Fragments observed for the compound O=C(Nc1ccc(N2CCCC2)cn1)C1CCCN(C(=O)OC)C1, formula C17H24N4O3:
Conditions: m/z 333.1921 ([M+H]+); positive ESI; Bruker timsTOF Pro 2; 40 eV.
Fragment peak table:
tall [above 30% of base peak]: [164.119 [C9H14N3+], 142.087 [C7H12NO2+], 190.098 [C10H12N3O+], 301.167 [C16H21N4O2+]]
medium [5-30%]: [147.092 [C9H11N2+], 283.157 [C16H19N4O+], 189.091, 315.182 [C17H23N4O2+], 176.119 [C10H14N3+], 202.135 [C12H16N3+]]
short [below 5%]: [163.111, 152.071 [C8H10NO2+], 96.069 [C5H8N2+], 162.104 [C9H12N3+], 98.097 [C6H12N+], 95.062 [C5H7N2+], 257.177 [C15H21N4+], 82.066 [C5H8N+], 70.067 [C4H8N+], 233.116]
Collision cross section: 180.8
